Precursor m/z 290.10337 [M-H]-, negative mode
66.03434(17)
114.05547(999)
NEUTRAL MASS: 291.1107
FORMULA: C15H17NO5
SMILES: O=C(O)C1CCCN1C(=O)Cc1ccc2c(c1)OCCO2
INSTRUMENT: Orbitrap ID-X
COLLISION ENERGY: NCE 60%
